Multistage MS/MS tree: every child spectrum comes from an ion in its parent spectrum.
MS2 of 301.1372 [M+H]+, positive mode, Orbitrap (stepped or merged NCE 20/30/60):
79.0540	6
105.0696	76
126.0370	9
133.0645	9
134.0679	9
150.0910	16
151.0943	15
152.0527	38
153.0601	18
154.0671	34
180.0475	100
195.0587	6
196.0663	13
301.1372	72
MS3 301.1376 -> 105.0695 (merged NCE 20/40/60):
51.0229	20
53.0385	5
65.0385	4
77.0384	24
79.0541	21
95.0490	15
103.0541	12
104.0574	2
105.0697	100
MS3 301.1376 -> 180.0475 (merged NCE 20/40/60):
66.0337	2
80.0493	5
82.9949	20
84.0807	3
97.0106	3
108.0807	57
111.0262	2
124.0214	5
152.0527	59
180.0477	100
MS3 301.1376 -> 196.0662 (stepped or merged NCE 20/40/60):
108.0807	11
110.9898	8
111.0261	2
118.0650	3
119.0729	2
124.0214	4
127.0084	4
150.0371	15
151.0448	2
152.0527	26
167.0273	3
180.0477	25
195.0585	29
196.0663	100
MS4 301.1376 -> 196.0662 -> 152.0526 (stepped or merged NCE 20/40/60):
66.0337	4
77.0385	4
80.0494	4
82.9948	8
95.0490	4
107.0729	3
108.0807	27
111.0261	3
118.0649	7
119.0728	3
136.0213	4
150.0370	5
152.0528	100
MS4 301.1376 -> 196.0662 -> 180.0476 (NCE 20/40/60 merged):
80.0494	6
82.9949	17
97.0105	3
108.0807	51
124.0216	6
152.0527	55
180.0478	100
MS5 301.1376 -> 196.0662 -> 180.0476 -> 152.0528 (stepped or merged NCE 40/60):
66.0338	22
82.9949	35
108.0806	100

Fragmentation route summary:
C17H21N2OS+ -(C9H12N2OS)-> C8H9+
C17H21N2OS+ -(C8H11N)-> C9H10NOS+
C17H21N2OS+ -(C8H9)-> C9H12N2OS+ -(CH2NO)-> C8H10NS+
C17H21N2OS+ -(C8H9)-> C9H12N2OS+ -(H2N)-> C9H10NOS+ -(CO)-> C8H10NS+
{"formula": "C17H20N2OS", "smiles": "Cc1ccc(CNC(=O)c2cc3c(s2)N(C)CCC3)cc1", "name": "7-METHYL-N-[(4-METHYLPHENYL)METHYL]-4H,5H,6H,7H-THIENO[2,3-B]PYRIDINE-2-CARBOXAMIDE"}
